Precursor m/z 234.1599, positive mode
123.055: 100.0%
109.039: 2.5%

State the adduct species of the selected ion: [M+H-H2O]+. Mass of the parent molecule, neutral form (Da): 251.1634. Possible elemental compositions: C13H21N3O2 (-0.8 ppm), C8H22ClN7 (+2.7 ppm). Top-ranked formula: C13H21N3O2. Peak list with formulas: 123.055 C6H7N2O+. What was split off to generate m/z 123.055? C7H13N. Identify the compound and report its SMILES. Cc1c(C(=O)N2CCCC(C)(O)CC2)cnn1C. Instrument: Orbitrap ID-X. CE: NCE 30.
